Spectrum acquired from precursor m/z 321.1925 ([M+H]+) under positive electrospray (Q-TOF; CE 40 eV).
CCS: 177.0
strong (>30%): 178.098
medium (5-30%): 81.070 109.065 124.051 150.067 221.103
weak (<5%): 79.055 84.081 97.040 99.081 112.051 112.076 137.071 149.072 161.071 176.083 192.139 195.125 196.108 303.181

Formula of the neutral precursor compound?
C16H24N4O3
What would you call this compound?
1-hydroxy-N-[1-(3-oxo-3,4-dihydropyrazin-2-yl)piperidin-3-yl]cyclohexane-1-carboxamide
Suggested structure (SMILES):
O=C(NC1CCCN(c2ncc[nH]c2=O)C1)C1(O)CCCCC1
